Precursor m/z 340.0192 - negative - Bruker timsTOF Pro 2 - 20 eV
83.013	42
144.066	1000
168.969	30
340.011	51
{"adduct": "[M-H]-", "neutral_mass": "341.0263", "formula": "C14H16BrNO4", "groups": "carboxylic acid; amide; benzene ring; morpholine; aryl bromide", "smiles": "O=C(O)CC1COCCN1C(=O)Cc1ccc(Br)cc1", "name": "2-{4-[2-(4-bromophenyl)acetyl]morpholin-3-yl}acetic acid"}
